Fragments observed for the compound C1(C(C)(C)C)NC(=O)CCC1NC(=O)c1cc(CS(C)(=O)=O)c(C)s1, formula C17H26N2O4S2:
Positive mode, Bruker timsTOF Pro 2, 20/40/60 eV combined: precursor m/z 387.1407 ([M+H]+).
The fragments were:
#1 84.045, 0.03
#2 98.061, 0.04
#3 109.011, 0.09
#4 110.019, 0.45
#5 137.006, 0.38
#6 138.014, 0.41
#7 154.033, 0.07
#8 154.124, 0.03
#9 216.999, 1.00
#10 218.995, 0.10
#11 307.148, 0.15
#12 387.142, 0.52
Ion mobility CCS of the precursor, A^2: 185.8
